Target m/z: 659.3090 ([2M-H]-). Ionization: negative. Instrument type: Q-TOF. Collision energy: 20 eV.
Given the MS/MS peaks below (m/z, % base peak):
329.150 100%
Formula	C18H22N2O4
